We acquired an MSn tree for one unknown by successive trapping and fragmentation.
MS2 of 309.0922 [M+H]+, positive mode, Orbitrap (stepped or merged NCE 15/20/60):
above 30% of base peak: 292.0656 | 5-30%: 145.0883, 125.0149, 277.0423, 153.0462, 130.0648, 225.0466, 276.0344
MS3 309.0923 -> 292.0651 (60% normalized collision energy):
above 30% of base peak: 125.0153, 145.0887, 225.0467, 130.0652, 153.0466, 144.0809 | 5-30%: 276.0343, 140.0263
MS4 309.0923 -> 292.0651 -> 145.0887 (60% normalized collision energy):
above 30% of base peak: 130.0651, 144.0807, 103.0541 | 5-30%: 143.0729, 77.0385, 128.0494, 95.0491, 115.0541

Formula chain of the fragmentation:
C16H19Cl2N2+ -(H3N)-> C16H16Cl2N+ -(C6H5Cl2)-> C10H11N+
Formula	C16H18Cl2N2
Smiles	CC(N)(c1ccc(Cl)cc1)C(C)(N)c1ccc(Cl)cc1
